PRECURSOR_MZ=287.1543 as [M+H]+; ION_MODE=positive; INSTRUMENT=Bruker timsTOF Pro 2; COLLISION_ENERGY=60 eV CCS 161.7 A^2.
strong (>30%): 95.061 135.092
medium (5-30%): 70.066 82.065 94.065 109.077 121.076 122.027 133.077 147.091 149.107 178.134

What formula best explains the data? C12H22N4O2S. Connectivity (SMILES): Cc1cc(C2CCCN(CCCS(N)(=O)=O)C2)n[nH]1.
